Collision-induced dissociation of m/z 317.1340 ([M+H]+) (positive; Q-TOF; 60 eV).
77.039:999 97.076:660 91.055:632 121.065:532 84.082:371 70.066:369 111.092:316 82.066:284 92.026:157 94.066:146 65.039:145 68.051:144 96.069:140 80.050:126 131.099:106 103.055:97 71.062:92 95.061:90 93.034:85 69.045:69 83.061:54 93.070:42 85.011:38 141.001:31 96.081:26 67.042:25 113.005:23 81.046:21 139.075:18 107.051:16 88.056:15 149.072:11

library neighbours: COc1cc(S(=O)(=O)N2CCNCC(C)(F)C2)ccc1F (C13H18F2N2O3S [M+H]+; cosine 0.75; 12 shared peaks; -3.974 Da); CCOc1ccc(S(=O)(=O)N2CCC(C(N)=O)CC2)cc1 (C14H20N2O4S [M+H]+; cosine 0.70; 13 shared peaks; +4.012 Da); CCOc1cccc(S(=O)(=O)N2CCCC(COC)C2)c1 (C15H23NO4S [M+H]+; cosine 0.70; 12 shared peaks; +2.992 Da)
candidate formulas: C14H21FN2O3S (+3.3 ppm), C13H23ClF2O4 (+4.5 ppm), C11H25O8P (-6.3 ppm), C9H24N4O4S2 (+8.9 ppm); 51 CHNOPSFCl formulas within 10 ppm
formula: C14H21FN2O3S
fragments: 121.065 C8H9O+, 111.092 C6H11N2+, 97.076 C5H9N2+, 94.066 C6H8N+, 91.055 C7H7+, 84.082 C5H10N+, 82.066 C5H8N+, 70.066 C4H8N+
groups: secondary amine, sulfonamide, benzene ring
smiles: CCOc1cccc(S(=O)(=O)N2CCNCC(C)(F)C2)c1
name: 1-(3-ethoxybenzenesulfonyl)-6-fluoro-6-methyl-1,4-diazepane
